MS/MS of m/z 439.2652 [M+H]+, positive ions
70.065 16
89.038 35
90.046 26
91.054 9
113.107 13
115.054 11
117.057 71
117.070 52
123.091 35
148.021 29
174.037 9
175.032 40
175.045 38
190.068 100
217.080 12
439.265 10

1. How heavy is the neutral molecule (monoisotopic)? 438.2566
2. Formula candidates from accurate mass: C24H34N6S (+3.1 ppm), C26H32F2N4 (-3.6 ppm), C23H36ClFN4O (+4.0 ppm); 37 CHNOPSFCl formulas within 5 ppm
3. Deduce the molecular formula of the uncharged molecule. C24H34N6S
4. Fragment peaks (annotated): 123.091 C7H11N2+, 117.070 C9H9+, 113.107 C6H13N2+, 91.054 C7H7+, 70.065 C4H8N+
5. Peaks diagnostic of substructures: 91.054 = benzyl/tropylium
6. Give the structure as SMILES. N1(C)CCN(CC2CCN(c3nn4cc(-c5ccc(C(C)C)cc5)nc4s3)CC2)CC1
7. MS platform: Orbitrap ID-X, MSn scans merged into one pseudo-MS2
8. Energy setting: merged NCE 20/40/60
